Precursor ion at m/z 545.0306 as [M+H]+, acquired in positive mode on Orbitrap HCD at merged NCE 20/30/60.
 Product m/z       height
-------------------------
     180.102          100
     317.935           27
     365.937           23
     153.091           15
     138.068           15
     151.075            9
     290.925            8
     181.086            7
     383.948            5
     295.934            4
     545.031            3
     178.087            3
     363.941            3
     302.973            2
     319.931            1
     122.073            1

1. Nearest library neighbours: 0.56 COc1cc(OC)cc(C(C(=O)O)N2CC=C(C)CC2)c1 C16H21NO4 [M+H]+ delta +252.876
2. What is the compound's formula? C23H17Cl2F3N2O4S
3. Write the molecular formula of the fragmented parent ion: C23H18Cl2F3N2O4S+
4. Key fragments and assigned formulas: 365.937 C13H5Cl2F3NO2S+; 317.935 C12H4Cl2F2NOS+; 180.102 C10H14NO2+
5. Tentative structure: COc1cc2c(cc1OC)CN(C(=O)c1c(Sc3c(Cl)cccc3Cl)cc(C(F)(F)F)[nH]c1=O)C2
